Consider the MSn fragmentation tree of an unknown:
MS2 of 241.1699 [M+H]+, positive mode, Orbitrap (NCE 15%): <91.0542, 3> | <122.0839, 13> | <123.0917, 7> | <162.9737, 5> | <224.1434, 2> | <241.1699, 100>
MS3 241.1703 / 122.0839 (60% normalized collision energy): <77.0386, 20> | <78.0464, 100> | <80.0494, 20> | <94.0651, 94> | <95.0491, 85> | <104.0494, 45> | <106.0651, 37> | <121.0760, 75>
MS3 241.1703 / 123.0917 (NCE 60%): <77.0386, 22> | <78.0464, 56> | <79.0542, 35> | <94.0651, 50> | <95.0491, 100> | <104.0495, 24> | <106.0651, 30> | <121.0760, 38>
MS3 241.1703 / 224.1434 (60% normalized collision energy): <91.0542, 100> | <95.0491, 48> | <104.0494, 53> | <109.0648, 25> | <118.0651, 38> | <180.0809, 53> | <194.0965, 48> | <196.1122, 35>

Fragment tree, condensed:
C16H21N2+, minus C9H11 gives C7H10N2+
C16H21N2+, minus C9H10 gives C7H11N2+
C16H21N2+, minus H3N gives C16H18N+
{"formula": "C16H20N2", "smiles": "c1(N)cc(C)ccc1NCCCc1ccccc1", "name": "JSH-23"}
